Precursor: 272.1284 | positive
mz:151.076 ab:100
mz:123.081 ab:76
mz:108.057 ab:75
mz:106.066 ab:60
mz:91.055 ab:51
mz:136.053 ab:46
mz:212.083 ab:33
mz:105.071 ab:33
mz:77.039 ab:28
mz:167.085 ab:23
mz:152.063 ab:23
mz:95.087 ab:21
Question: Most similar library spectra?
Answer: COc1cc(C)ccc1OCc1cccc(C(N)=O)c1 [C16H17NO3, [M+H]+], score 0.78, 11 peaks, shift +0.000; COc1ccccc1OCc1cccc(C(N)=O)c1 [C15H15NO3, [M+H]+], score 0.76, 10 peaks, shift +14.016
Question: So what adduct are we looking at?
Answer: [M+H]+
Question: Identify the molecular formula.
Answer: C16H17NO3
Question: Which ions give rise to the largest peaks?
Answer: 212.083 C14H12O2+, 151.076 C9H11O2+, 136.053 C8H8O2+, 123.081 C8H11O+, 108.057 C7H8O+, 106.066 C7H8N+, 105.071 C8H9+, 91.055 C7H7+
Question: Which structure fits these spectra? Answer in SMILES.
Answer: COc1cc(C)ccc1OCc1ccc(C(N)=O)cc1
Question: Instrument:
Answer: Bruker timsTOF Pro 2
Question: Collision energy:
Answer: 40 eV
Question: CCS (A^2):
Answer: 172.6
